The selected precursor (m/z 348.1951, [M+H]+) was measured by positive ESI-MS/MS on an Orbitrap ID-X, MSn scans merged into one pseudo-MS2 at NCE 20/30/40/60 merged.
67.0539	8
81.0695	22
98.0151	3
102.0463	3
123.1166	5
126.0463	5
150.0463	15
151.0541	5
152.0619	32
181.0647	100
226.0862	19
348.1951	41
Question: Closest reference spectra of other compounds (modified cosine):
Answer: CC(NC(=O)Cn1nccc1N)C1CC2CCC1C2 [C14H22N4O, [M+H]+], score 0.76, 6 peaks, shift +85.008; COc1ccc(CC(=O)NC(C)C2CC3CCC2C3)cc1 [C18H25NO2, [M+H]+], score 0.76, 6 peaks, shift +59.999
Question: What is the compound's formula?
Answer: C23H25NO2
Question: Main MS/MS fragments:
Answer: 226.0862 C14H12NO2+; 181.0647 C13H9O+; 152.0619 C12H8+; 151.0541 C12H7+; 150.0463 C12H6+; 123.1166 C9H15+; 81.0695 C6H9+; 67.0539 C5H7+
Question: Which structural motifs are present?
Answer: amide, benzene ring
Question: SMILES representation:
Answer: CC(NC(=O)C1c2ccccc2Oc2ccccc21)C1CC2CCC1C2
